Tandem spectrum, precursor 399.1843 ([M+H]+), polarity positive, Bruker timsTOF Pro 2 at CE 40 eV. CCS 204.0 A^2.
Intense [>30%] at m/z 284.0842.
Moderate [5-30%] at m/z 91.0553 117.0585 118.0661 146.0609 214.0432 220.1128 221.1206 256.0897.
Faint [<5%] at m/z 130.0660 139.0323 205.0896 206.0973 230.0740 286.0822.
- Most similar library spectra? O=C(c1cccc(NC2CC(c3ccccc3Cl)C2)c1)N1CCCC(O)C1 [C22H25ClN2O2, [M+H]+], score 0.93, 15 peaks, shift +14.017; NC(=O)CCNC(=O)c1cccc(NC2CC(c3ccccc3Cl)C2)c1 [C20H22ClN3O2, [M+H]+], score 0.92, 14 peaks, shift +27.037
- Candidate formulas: C23H27ClN2O2 (+2.3 ppm), C16H32ClFN4S2 (+7.4 ppm), C18H29F3O4S (+7.9 ppm), C17H32ClFN2O3S (-9.0 ppm), C15H26ClF3N6O (-9.7 ppm); 99 CHNOPSFCl formulas within 10 ppm
- Molecular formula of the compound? C23H27ClN2O2
- Are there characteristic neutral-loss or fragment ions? 91.0553 = benzyl/tropylium
- Enter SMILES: O=C(c1cccc(NC2CC(c3ccccc3Cl)C2)c1)N1CCCC(CO)C1
